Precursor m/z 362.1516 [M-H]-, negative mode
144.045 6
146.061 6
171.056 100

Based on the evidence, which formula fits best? C21H21N3O3. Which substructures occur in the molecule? amide, methoxy, benzene ring, pyrimidine. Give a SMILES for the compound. O=c1[nH]c(CCC(=O)N2CCc3ccc(OC)cc3C2)nc2ccccc12. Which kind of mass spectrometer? Bruker timsTOF Pro 2. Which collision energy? 60 eV. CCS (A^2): 185.1.
